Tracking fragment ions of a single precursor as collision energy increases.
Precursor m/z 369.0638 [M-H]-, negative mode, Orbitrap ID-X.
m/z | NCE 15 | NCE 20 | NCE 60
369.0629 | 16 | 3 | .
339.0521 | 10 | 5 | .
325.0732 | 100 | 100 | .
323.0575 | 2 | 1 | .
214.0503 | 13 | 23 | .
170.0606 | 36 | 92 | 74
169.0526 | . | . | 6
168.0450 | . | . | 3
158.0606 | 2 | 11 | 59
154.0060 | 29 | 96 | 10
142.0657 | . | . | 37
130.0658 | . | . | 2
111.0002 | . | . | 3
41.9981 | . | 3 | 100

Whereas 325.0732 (C18H14ClN2O2-) is the most intense fragment under gentle conditions, 41.9981 (CNO-) prevails under harsh ones.
fragments: 325.0732 C18H14ClN2O2-; 214.0503 C12H8NO3-; 170.0606 C11H8NO-; 158.0606 C10H8NO-; 154.0060 C7H5ClNO-; 142.0657 C10H8N-; 41.9981 CNO-
formula: C19H15ClN2O4
class: Benzene and substituted derivatives / Benzoic acids and derivatives
name: rebamipide
smiles: O=C(NC(Cc1cc(=O)[nH]c2ccccc12)C(=O)O)c1ccc(Cl)cc1
